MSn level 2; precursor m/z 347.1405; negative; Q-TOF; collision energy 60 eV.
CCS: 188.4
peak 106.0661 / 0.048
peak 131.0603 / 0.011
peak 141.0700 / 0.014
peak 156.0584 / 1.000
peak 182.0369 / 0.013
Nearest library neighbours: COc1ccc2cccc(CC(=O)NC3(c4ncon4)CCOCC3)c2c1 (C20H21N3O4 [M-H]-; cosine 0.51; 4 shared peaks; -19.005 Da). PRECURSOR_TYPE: [M-H]-. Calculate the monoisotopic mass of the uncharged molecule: 348.1474. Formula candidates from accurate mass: C21H20N2O3 (+1.1 ppm), C19H22F2N2S (+1.7 ppm), C13H24F4N2O2S (-4.8 ppm), C11H18F6N6 (-5.6 ppm), C18H30Cl2S (+9.3 ppm); 69 CHNOPSFCl formulas within 10 ppm. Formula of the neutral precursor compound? C21H20N2O3. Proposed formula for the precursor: C21H19N2O3-. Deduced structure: COc1ccc2cccc(CC(=O)Nc3ccc(C(N)=O)c(C)c3)c2c1. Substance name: 4-[2-(7-methoxynaphthalen-1-yl)acetamido]-2-methylbenzamide.
